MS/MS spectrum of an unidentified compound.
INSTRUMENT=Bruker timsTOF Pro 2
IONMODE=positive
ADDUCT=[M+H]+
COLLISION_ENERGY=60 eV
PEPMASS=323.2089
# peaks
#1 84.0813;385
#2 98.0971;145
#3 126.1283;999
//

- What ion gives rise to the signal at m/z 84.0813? C5H10N+
- Diagnostic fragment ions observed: 84.0813 = tetrahydropyridinium (piperidine type)
- From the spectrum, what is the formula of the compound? C16H26N4O3
- Tentative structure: CCCN1CCCCC1C(=O)N1CC(O)CC1c1nc(C)no1
